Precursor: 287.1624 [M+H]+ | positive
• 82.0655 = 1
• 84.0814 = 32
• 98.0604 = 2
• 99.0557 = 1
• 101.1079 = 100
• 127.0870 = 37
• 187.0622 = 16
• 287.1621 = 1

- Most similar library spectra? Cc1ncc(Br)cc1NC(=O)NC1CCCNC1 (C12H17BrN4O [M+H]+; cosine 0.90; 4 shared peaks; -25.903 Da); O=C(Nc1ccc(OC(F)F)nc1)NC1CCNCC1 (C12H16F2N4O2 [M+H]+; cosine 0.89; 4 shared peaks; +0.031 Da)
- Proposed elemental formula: C14H18N6O
- Give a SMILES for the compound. CC1C(N)CCN1C(=O)Nc1cnn(-c2ccccc2)n1
- Instrument: Bruker timsTOF Pro 2
- Collision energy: 20 eV
- Collision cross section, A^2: 171.5
